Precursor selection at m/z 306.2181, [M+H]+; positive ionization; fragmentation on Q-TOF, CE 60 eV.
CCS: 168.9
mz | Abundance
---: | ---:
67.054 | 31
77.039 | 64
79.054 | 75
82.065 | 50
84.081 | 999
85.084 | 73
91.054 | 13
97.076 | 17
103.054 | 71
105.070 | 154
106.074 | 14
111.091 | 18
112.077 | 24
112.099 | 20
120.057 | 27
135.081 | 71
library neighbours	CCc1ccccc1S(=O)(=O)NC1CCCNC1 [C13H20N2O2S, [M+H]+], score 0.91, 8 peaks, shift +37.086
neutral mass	305.2103
formula	C17H27N3O2
fragments	135.081 C9H11O+, 105.070 C8H9+, 103.054 C8H7+, 84.081 C5H10N+, 82.065 C5H8N+, 79.054 C6H7+, 77.039 C6H5+, 67.054 C5H7+
smiles	C(CNC(=O)N1CCCC(N(C)C)C1)c1ccccc1OC
name	3-(dimethylamino)-N-[2-(2-methoxyphenyl)ethyl]piperidine-1-carboxamide
